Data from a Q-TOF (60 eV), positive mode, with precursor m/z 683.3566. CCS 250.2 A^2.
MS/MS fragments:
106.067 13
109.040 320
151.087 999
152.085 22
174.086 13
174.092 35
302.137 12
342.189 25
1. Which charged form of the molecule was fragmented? [2M+H]+
2. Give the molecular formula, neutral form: C19H23N3O3
3. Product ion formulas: 174.092 C11H12NO+, 151.087 C8H11N2O+, 109.040 C5H5N2O+
4. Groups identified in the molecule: ester; lactam; benzene ring; pyrazole
5. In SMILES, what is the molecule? Cc1c(C(=O)OCC2CC(=O)N(c3ccccc3)C2)cnn1C(C)C
